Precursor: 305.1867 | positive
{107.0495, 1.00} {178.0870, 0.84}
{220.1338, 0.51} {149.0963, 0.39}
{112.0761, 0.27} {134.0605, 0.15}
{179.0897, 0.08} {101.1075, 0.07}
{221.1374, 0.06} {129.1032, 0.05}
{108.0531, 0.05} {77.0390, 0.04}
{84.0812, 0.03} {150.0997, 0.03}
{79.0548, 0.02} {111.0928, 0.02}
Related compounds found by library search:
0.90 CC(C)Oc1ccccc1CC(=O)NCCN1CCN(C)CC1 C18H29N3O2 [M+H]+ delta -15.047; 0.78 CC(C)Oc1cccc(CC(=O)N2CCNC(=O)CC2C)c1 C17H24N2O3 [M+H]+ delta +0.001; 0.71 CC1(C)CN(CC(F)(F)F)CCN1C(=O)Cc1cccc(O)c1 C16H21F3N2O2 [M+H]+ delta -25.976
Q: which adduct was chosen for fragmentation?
[M+H]+
Formulas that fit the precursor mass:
C14H25FN2O4 (-1.4 ppm), C17H24N2O3 (+2.4 ppm), C14H28N2O3S (-8.7 ppm), C12H22F2N6O (-9.5 ppm); 15 CHNOPSFCl formulas within 10 ppm
Identify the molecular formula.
C17H24N2O3
Main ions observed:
220.1338 C13H18NO2+; 178.0870 C10H12NO2+; 149.0963 C10H13O+; 112.0761 C6H10NO+; 107.0495 C7H7O+
Suggested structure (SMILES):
CC(C)Oc1cccc(CC(=O)N2CCNC(=O)C2(C)C)c1
Instrument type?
Bruker timsTOF Pro 2
Collision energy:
40 eV
Collision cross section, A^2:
178.9
